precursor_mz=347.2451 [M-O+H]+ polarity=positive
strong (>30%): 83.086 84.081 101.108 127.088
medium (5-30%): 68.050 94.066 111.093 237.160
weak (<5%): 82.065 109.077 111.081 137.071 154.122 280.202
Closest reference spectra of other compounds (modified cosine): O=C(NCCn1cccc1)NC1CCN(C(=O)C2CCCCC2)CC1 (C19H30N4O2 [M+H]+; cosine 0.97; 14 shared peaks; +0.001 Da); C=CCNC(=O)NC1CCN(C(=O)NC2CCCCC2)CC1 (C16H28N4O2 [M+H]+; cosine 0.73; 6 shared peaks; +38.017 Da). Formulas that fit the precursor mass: C16H31FN4O4 (-0.5 ppm), C12H30N10OS (+0.7 ppm), C19H30N4O3 (+2.6 ppm), C17H27FN8 (-4.2 ppm), C17H29F3N4O (+9.4 ppm); 21 CHNOPSFCl formulas within 10 ppm. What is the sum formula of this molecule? C19H30N4O3. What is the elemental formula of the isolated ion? C19H31N4O2+. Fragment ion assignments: 137.071 C7H9N2O+, 127.088 C6H11N2O+, 111.093 C6H11N2+, 101.108 C5H13N2+, 94.066 C6H8N+, 84.081 C5H10N+, 83.086 C6H11+, 68.050 C4H6N+. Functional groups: amide; tertiary amine; piperidine. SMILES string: CNC(=O)c1ccc(C2CCCCN2CC(=O)NC2CCOCC2)n1C. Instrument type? Bruker timsTOF Pro 2. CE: 40 eV. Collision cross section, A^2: 184.9.
